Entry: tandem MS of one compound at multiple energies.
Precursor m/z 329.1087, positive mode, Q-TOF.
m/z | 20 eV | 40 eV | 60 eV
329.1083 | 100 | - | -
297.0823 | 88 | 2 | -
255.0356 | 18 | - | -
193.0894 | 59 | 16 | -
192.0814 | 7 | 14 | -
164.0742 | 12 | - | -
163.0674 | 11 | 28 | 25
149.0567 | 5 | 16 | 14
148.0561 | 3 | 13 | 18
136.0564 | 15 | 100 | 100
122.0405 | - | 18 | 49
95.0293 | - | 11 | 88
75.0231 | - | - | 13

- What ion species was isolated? [M+H]+
- MS2 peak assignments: 297.0823 C12H14FN4O2S+, 255.0356 C9H8FN4O2S+, 95.0293 C6H4F+, 75.0231 C6H3+
- Which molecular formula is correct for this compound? C13H17FN4O3S
- Structure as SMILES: COC(C)CS(=O)(=O)Nc1nnn(-c2ccc(F)cc2)c1C
